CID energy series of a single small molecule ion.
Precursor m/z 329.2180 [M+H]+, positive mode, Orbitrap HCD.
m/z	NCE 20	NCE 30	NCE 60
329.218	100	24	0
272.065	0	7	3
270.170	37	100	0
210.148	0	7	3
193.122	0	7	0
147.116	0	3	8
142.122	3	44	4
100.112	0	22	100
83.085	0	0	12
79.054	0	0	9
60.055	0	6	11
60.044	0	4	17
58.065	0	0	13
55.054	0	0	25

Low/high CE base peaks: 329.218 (C15H29N4O4+) / 100.112 (C6H14N+).
Molecular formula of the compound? C15H28N4O4. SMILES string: C(N)(N)=NC1CC(C(=O)O)C(O)C1C(NC(C)=O)C(CC)CC. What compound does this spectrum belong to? Peramivir.
